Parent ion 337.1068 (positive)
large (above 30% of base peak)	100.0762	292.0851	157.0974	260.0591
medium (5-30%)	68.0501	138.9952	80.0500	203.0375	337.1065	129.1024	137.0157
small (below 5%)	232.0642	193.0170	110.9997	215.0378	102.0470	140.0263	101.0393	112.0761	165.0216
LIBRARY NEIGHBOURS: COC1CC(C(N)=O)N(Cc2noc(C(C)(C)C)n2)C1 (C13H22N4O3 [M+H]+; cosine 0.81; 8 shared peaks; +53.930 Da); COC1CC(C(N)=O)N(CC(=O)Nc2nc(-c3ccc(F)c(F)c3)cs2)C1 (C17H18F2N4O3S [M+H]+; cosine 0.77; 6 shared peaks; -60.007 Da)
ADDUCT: [M+H]+
FORMULA: C15H17ClN4O3
PRECURSOR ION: C15H18ClN4O3+
FRAGMENTS: 292.0851 C14H15ClN3O2+; 260.0591 C13H11ClN3O+; 157.0974 C7H13N2O2+; 100.0762 C5H10NO+; 68.0501 C4H6N+
GROUPS: amide; methoxy; tertiary amine; benzene ring; pyrrolidine; aryl chloride
SMILES: COC1CC(C(N)=O)N(Cc2nnc(-c3ccccc3Cl)o2)C1
INSTRUMENT: Bruker timsTOF Pro 2
COLLISION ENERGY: stepped 20/40/60 eV
CCS: 178.6
